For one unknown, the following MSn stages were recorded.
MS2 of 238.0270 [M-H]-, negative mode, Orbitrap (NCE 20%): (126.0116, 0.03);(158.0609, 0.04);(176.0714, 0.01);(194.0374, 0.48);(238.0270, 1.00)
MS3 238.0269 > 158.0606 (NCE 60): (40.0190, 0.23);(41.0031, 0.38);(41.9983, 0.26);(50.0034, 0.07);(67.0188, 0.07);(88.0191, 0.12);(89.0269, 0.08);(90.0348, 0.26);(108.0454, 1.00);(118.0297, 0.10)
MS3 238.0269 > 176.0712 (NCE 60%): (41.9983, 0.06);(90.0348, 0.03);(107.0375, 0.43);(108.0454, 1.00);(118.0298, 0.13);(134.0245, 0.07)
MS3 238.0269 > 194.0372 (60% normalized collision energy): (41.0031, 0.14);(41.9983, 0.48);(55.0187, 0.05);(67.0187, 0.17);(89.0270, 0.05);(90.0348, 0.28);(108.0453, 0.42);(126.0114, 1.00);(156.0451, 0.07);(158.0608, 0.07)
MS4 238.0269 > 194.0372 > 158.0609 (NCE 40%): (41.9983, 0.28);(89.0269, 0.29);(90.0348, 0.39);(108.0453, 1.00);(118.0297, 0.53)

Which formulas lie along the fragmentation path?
C11H9ClNO3- -(CHClO2)-> C10H8NO-
C11H9ClNO3- -(CO2)-> C10H9ClNO- -(ClH)-> C10H8NO-
Question: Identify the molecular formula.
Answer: C11H10ClNO3
Question: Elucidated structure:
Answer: O=C(O)c1ccc(NC(=O)C2CC2)cc1Cl
